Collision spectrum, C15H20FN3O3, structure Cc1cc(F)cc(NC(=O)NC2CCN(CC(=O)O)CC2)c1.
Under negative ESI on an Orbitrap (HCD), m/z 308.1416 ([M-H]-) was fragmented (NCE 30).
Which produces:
183.077  17 "C8H11N2O3-", 157.098  100 "C7H13N2O2-", 140.071  12 "C7H10NO2-", 124.056  18 "C7H7FN-", 41.998  9 "CNO-"
